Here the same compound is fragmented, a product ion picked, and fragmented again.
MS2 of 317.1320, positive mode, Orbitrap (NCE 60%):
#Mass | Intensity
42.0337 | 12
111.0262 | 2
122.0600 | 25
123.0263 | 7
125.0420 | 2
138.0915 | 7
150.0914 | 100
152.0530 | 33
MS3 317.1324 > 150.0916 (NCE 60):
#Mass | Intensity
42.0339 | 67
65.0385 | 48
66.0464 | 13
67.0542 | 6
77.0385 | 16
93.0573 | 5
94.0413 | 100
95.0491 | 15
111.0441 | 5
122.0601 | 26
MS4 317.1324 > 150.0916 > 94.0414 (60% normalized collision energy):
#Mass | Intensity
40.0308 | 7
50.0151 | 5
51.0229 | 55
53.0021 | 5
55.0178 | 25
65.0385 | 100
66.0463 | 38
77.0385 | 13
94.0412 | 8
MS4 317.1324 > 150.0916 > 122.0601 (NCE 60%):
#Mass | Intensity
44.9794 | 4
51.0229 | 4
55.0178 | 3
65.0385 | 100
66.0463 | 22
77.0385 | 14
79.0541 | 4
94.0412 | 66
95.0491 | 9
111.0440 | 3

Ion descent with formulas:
C17H21N2O2S+ -(C8H9NOS)-> C9H12NO+ -(C3H6N)-> C6H6O+
C17H21N2O2S+ -(C8H9NOS)-> C9H12NO+ -(C2H4)-> C7H8NO+
Question: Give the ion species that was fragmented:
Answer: [M+H]+
Question: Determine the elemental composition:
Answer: C17H20N2O2S
Question: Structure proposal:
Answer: CCOc1ccc(NC(=O)CN2CCc3sccc3C2)cc1
Question: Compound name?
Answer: N-(4-ethoxyphenyl)-2-{4H,5H,6H,7H-thieno[3,2-c]pyridin-5-yl}acetamide
